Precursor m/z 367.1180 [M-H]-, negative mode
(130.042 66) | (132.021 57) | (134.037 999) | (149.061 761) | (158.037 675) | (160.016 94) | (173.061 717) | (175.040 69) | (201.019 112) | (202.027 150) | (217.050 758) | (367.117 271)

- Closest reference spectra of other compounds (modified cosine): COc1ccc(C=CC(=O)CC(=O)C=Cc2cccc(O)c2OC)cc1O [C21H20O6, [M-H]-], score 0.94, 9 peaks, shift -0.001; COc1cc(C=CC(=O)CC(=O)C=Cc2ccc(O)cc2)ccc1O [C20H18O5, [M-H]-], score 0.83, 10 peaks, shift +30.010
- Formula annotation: C21H20O6
- Report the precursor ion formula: C21H19O6-
- What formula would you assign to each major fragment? 217.050 C12H9O4-; 173.061 C11H9O2-; 158.037 C10H6O2-; 149.061 C9H9O2-; 134.037 C8H6O2-
- Name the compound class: Phenylpropanoids and polyketides > Diarylheptanoids > Linear diarylheptanoids
- Pathway/superclass/class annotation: Shikimates and Phenylpropanoids; Diarylheptanoids; Linear diarylheptanoids
- Report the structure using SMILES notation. COc1cc(C=CC(=O)CC(=O)C=Cc2ccc(O)c(OC)c2)ccc1O
- Can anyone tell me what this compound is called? curcumin
- List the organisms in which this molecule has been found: Curcuma longa, Curcuma xanthorrhiza, Zingiber zerumbet and others
- Instrument: Orbitrap ID-X, MSn scans merged into one pseudo-MS2
- Collision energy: stepped or merged NCE 15/20/40/60
